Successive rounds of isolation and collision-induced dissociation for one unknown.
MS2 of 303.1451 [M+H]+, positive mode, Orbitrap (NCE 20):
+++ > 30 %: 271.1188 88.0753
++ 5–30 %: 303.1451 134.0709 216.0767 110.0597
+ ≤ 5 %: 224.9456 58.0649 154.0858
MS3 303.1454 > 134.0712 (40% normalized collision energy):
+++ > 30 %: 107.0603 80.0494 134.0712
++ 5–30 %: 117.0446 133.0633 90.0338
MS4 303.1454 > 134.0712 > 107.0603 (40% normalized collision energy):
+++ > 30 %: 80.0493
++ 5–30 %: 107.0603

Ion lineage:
C15H19N4O3+ -(C8H11NO3)-> C7H8N3+ -(CHN)-> C6H7N2+
State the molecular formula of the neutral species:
C15H18N4O3
Best-matching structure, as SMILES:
COCCN1CC(C(=O)Nc2ccc3[nH]ncc3c2)CC1=O
